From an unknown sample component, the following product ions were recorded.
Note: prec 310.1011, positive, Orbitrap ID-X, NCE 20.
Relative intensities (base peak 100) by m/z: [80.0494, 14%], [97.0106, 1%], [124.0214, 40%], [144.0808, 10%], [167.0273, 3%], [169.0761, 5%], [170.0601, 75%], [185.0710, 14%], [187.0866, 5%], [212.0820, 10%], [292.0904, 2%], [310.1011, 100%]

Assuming [M+H]+, subtracting the adduct gives 310.1011 - 1.0073 = 309.0938 Da for the neutral.
Even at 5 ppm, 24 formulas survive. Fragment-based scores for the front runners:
C9H17ClFN7S -0.2 ppm, 98%
C17H15N3OS +0.8 ppm, 100%
C14H16FN3O2S -2.9 ppm, 99%
C14H13F2N3O3 +4.3 ppm, 74%
C15H20NO2PS -4.6 ppm, 79%
Fragment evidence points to C17H15N3OS; deviation +0.8 ppm, 12 rings plus double bonds.
Consistent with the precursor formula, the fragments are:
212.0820 C12H10N3O+, loss of C5H6S
187.0866 C11H11N2O+, loss of C6H5NS
185.0710 C11H9N2O+, loss of C6H7NS
170.0601 C11H8NO+, loss of C6H8N2S
169.0761 C11H9N2+, loss of C6H7NOS
144.0808 C10H10N+, loss of C7H6N2OS
124.0214 C6H6NS+, loss of C11H10N2O
Which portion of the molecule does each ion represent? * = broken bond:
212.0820 *C=NNC(=O)c1ccc(-n2cccc2)cc1
187.0866 *NC(=O)c1ccc(-n2cccc2)cc1
185.0710 *NC(=O)c1ccc(-n2cccc2)cc1
170.0601 *C(=O)c1ccc(-n2cccc2)cc1
The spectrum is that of N'-[(3-methyl-2-thienyl)methylene]-4-(1H-pyrrol-1-yl)benzohydrazide, C17H15N3OS, SMILES n1(-c2ccc(C(=O)NN=Cc3sccc3C)cc2)cccc1.
